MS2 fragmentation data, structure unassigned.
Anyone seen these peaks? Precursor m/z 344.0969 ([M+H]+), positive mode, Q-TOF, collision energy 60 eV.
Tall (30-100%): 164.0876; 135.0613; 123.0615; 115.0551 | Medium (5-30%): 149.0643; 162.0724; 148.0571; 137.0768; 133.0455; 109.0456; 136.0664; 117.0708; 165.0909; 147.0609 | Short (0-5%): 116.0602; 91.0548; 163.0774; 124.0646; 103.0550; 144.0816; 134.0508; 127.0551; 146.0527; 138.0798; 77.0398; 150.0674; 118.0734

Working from [M+H]+: M = 344.0969 - 1.0073 = 343.0896 Da.
formula_candidates=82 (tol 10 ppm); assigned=C18H15ClFN3O; error=+2.5 ppm; rdbe=12
Which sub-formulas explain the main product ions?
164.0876 C10H11FN+, loss of C8H5ClN2O
162.0724 C10H9FN+, loss of C8H7ClN2O
149.0643 C9H8FN+, loss of C9H8ClN2O
135.0613 C9H8F+, loss of C9H8ClN3O
123.0615 C8H8F+, loss of C10H8ClN3O
Each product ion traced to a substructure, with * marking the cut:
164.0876 *CN1CCc2ccc(F)cc2C1
162.0724 *CN1CCc2ccc(F)cc2C1
149.0643 *N1CCc2ccc(F)cc2C1
135.0613 *CCc1ccc(F)cc1C*
The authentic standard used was 2-{[3-(3-chlorophenyl)-1,2,4-oxadiazol-5-yl]methyl}-7-fluoro-1,2,3,4-tetrahydroisoquinoline, C18H15ClFN3O, SMILES Fc1ccc2c(c1)CN(Cc1nc(-c3cccc(Cl)c3)no1)CC2.
